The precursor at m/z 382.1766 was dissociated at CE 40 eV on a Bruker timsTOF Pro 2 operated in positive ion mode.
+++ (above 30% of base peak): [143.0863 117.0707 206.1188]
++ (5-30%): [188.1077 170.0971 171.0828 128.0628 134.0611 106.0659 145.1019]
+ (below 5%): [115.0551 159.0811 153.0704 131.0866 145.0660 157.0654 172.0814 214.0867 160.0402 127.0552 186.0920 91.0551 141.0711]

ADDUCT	[M+H]+
CANDIDATE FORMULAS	C21H23N3O4 (+1.2 ppm), C15H24N7O3P (+3.9 ppm), C10H25F2N5O8 (+5.8 ppm), C14H23ClF3N7 (+9.9 ppm); 79 CHNOPSFCl formulas within 10 ppm
FORMULA	C21H23N3O4
FRAGMENTS	206.1188 C12H16NO2+, 143.0863 C11H11+, 117.0707 C9H9+
SMILES	NC(=O)c1ccc(CNC(=O)N2CCC(c3ccccc3C(=O)O)CC2)cc1
